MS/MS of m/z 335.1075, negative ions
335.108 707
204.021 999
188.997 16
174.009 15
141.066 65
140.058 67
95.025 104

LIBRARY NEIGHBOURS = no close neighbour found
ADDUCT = [M-H]-
NEUTRAL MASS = 336.1144
FORMULA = C16H20N2O4S
PRECURSOR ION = C16H19N2O4S-
FRAGMENTS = 204.021 C6H8N2O4S-, 141.066 C6H9N2O2-, 140.058 C6H8N2O2-, 95.025 C4H3N2O-
RDBE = 8
SMILES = c1(CS(=O)(=O)C2CCCc3ccccc32)nc(CCOC)no1
INSTRUMENT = Bruker timsTOF Pro 2
COLLISION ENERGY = 20 eV
CCS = 179.9
